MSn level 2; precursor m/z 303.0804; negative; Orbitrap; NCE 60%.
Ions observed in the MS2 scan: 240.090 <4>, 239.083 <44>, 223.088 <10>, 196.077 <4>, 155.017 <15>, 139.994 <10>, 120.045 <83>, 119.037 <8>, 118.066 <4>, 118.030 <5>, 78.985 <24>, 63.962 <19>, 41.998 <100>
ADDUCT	[M-H]-
FORMULA	C15H16N2O3S
SMILES	CS(=O)(=O)c1ccc(NCc2ccc(C(N)=O)cc2)cc1
